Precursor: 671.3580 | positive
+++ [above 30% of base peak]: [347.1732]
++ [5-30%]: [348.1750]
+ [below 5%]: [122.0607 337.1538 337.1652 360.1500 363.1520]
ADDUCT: [2M+Na]+
NEUTRAL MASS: 324.1838
FORMULA: C20H24N2O2
PRECURSOR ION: C40H48N4NaO4+
FRAGMENTS: 347.1732 C20H24N2NaO2+
GROUPS: urea; benzene ring
SMILES: C1CCOCCC1NC(=O)NC1CC1c1ccc2ccccc2c1
INSTRUMENT: Bruker timsTOF Pro 2
COLLISION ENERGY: 20 eV
CCS: 252.5
